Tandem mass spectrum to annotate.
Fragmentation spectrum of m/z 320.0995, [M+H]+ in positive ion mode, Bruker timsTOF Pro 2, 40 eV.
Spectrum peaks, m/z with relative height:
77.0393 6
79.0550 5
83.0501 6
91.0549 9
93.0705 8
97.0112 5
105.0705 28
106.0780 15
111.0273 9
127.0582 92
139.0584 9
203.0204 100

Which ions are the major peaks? 203.0204 C8H11O2S2+, 139.0584 C8H11S+, 127.0582 C7H11S+. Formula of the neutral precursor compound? C13H21NO4S2. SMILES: CC(C)(C)c1ccc(S(=O)(=O)NCC2(CO)COC2)s1.
